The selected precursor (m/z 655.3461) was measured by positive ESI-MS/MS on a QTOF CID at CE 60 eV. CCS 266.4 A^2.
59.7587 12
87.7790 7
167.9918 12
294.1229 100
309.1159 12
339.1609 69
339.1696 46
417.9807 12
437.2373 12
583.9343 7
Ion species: [2M+Na]+. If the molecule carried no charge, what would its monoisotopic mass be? 316.1787. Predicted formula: C18H24N2O3.
